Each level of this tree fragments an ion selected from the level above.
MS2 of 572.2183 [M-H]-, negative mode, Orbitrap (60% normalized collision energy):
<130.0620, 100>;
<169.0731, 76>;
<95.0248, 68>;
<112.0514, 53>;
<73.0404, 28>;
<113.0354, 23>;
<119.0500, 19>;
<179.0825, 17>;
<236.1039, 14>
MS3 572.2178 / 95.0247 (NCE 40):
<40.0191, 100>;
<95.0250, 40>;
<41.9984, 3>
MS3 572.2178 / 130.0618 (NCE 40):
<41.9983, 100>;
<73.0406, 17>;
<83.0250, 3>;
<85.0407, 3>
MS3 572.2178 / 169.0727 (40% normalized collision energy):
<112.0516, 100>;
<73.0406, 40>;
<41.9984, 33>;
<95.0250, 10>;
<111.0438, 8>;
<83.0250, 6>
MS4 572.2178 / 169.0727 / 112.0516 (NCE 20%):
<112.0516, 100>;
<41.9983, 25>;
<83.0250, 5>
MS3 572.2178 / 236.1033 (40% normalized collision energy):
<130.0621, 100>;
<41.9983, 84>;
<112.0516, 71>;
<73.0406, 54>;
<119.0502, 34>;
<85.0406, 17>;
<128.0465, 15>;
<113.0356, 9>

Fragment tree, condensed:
C27H34N5O7S-, minus C23H31N3O6S gives C4H3N2O-
C27H34N5O7S-, minus C23H26N2O5S gives C4H8N3O2-
C27H34N5O7S-, minus C21H25NO5S gives C6H9N4O2-, minus C2H3NO gives C4H6N3O-
C27H34N5O7S-, minus C16H20N2O4S gives C11H14N3O3-
Formula	C27H35N5O7S
Class	Amino acids, peptides, and analogues
Smiles	CSCCC(NC(=O)C(Cc1ccccc1)NC(=O)CNC(=O)CNC(=O)C(N)Cc1ccc(O)cc1)C(=O)O
Name	MET-enkephalin
Reported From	Mytilus edulis
